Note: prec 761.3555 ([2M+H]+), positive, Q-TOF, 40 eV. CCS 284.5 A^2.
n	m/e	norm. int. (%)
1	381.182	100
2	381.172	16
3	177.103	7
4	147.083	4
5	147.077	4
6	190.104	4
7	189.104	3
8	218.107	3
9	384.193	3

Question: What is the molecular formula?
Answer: C22H24N2O4
Question: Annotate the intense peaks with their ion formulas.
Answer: 381.182 C22H25N2O4+, 177.103 C10H13N2O+, 147.083 C10H11O+
Question: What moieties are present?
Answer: amide, lactam, benzene ring
Question: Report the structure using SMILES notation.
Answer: CN1C(=O)CCc2cc(NC(=O)COc3cccc4c3OC(C)(C)C4)ccc21
